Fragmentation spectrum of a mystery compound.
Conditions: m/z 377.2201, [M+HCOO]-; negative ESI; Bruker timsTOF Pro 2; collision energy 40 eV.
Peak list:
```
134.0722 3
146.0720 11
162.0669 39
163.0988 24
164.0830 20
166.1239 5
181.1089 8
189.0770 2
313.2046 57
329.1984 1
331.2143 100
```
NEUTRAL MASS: 332.2212
PRECURSOR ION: C19H29N4O4-
FRAGMENTS: 331.2143 C18H27N4O2-; 313.2046 C18H25N4O-; 181.1089 C8H13N4O-; 166.1239 C10H16NO-; 164.0830 C8H10N3O-; 163.0988 C8H11N4-; 162.0669 C8H8N3O-; 146.0720 C8H8N3-
FORMULA: C18H28N4O2
RDBE: 7
GROUPS: amide; alcohol
SMILES: CC1(C)CCC(=CC(=O)NCC2CC(c3nnc[nH]3)CC2O)CC1
